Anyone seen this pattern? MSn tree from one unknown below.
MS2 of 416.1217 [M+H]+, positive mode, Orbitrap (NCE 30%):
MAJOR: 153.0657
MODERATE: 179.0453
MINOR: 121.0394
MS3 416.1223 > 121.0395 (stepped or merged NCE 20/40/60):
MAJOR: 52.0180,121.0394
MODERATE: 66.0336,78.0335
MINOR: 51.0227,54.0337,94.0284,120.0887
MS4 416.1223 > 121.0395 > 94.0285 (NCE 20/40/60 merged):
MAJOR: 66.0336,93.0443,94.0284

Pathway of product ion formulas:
C21H17F3N3O3+ -(C15H12F3NO2)-> C6H5N2O+ -(CHN)-> C5H4NO+
Question: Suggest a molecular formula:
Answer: C21H16F3N3O3
Question: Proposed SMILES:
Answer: COc1ccncc1C(=O)NC(=O)Nc1ccc(-c2ccccc2)c(C(F)(F)F)c1
Question: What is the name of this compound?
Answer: S1P1 Agonist III
